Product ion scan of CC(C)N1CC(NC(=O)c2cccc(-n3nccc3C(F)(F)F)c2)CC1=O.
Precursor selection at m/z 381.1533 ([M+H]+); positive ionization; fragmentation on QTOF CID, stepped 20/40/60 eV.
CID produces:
>30% at m/z 84.0447 [C4H6NO+] 126.0919 [C7H12NO+] 381.1538 [C18H20F3N4O2+].
5-30% at m/z 211.0487 [C10H6F3N2+] 239.0435 [C11H6F3N2O+].
<5% at m/z 191.0423 256.0705 [C11H9F3N3O+].
